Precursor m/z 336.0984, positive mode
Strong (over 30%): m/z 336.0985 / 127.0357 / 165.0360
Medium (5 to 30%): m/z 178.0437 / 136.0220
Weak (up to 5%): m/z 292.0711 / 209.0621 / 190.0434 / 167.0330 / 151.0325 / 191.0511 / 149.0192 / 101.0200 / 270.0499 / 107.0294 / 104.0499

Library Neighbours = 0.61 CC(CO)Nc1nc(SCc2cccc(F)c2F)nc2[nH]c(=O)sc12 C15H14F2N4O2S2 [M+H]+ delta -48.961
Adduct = [M+H]+
Candidate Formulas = C16H15F2N3OS (+2.2 ppm), C11H23Cl2NO6 (+2.6 ppm), C12H14N7O3P (+4.6 ppm), C11H18FN5O2S2 (+7.5 ppm); 77 CHNOPSFCl formulas within 10 ppm
Formula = C16H15F2N3OS
Fragments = 292.0711 C14H12F2N3S+; 209.0621 C9H11N3OS+; 178.0437 C8H8N3S+; 127.0357 C7H5F2+
Smiles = c1c(-c2cccs2)nn(CCO)c1NCc1cc(F)ccc1F
Instrument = Bruker timsTOF Pro 2
Collision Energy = 20/40/60 eV combined
Ccs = 177.8
